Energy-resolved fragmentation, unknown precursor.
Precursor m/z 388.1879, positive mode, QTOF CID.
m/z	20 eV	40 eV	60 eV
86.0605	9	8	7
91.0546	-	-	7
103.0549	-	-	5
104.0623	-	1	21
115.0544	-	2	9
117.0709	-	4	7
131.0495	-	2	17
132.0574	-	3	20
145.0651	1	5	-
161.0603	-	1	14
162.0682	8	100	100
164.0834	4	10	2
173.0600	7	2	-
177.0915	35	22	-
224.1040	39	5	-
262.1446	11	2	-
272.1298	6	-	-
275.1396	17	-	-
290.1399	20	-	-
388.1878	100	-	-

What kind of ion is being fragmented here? [M+H]+
Predicted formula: C20H25N3O5
Suggested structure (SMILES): CC=Cc1ccc(OCC(=O)N2CC(O)CC2c2nnc(CC)o2)c(OC)c1
